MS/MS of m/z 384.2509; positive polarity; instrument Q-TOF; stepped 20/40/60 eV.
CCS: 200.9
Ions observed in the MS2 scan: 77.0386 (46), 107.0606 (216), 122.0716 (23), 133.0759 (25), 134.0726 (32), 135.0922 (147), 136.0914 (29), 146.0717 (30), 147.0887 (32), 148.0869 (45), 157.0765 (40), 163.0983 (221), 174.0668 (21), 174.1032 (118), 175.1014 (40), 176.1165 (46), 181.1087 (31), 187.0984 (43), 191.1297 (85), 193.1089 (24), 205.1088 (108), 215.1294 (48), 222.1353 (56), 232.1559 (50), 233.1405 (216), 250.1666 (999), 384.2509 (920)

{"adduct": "[M+H]+", "formula": "C20H29N7O", "smiles": "C1(NCc2cc(C3CCC3)[nH]n2)CCN(c2nc(C(=O)NC)nc(C)c2C)C1"}
